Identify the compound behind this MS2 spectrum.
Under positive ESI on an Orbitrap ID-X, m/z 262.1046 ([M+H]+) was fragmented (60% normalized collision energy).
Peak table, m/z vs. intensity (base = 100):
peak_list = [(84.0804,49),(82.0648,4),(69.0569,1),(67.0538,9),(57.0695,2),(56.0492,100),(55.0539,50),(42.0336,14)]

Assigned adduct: [M+H]+. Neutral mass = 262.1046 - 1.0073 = 261.0973 Da.
The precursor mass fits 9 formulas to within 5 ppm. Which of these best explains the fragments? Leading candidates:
C10H11N7O2 -0.4 ppm, 100%
C12H14F3NO2 -1.3 ppm, 100%
C10H19N3OS2 +1.4 ppm, 100%
C15H13F2NO +3.1 ppm, 100%
C9H15N3O6 +4.7 ppm, 100%
C12H14F3NO2 and C10H11N7O2 explain the fragments about equally well. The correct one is C12H14F3NO2 (-1.3 ppm, RDBE 5).
Major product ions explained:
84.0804 C5H10N+, loss of C7H5F3O2; tetrahydropyridinium (piperidine type)
82.0648 C5H8N+, loss of C7H7F3O2
67.0538 C5H7+, loss of C7H8F3NO2
56.0492 C3H6N+, loss of C9H9F3O2
55.0539 C4H7+, loss of C8H8F3NO2
42.0336 C2H4N+, loss of C10H11F3O2
Substructure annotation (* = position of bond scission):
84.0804 *C1CCNCC1
82.0648 *C1CCNCC1
So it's FC(F)(F)Oc1ccc(OC2CCNCC2)cc1, which fits C12H14F3NO2.
